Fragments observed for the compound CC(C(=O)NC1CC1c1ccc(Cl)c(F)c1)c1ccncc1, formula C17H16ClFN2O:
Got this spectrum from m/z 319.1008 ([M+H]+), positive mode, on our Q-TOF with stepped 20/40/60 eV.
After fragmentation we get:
319.1013 100; 106.0656 59; 107.0711 37; 108.0808 27; 93.0578 27; 134.0581 26; 80.0499 8; 79.0422 7; 133.0452 6; 77.0392 2
Ion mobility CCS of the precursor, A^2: 186.7
